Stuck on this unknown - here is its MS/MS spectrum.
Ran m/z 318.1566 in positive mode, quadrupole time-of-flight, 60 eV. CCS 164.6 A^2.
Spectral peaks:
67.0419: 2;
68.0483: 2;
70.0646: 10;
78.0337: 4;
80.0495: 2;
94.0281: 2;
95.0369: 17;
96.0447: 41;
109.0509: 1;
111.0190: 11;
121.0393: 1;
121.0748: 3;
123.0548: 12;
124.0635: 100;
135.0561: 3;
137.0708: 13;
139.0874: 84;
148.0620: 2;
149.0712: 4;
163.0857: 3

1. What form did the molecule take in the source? [M+H]+
2. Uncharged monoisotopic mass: 317.1488
3. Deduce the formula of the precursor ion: C15H20N5O3+
4. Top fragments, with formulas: 139.0874 C7H11N2O+, 137.0708 C7H9N2O+, 123.0548 C6H7N2O+, 111.0190 C4H3N2O2+, 96.0447 C5H6NO+
5. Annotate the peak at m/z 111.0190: C4H3N2O2+
6. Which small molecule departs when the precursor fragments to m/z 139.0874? C8H9N3O2
7. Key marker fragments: 70.0646 = pyrrolinium (proline/pyrrolidine immonium)
8. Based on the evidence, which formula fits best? C15H19N5O3
9. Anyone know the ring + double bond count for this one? 9
10. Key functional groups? aniline nitrogen; urea; pyridine; pyrrolidine
11. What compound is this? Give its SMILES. CN(C)c1ncccc1OC1CCN(C(=O)Nc2ccon2)C1
